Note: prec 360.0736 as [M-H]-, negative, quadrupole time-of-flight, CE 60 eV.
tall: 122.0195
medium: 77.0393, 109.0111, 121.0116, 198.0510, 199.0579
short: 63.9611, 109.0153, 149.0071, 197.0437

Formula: C18H19NO3S2. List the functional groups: amide; thioether; benzene ring. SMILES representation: O=C(NC1CCS(=O)(=O)C1)C(Sc1ccccc1)c1ccccc1. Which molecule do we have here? N-(1,1-dioxo-1lambda6-thiolan-3-yl)-2-phenyl-2-(phenylsulfanyl)acetamide.
